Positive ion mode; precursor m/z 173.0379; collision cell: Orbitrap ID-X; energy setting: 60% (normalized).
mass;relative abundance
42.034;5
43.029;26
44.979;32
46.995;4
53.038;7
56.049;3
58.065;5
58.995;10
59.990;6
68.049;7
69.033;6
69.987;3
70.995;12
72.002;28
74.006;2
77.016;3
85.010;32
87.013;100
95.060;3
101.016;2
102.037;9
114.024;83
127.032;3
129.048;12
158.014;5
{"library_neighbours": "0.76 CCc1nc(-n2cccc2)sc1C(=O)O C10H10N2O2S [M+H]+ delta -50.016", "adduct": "[M+H]+", "formula": "C6H8N2O2S", "smiles": "CCc1nc(N)sc1C(=O)O"}
